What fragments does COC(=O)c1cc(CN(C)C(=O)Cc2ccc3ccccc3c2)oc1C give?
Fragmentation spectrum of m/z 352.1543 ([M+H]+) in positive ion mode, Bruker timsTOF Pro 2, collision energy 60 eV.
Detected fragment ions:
mz,intensity,formula
121.0288,100,C7H5O2+
93.0337,23,C6H5O+
141.0706,14,C11H9+
65.0389,6,C5H5+
153.0553,5,C8H9O3+
79.0179,5,C5H3O+
Ion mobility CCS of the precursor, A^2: 191.4
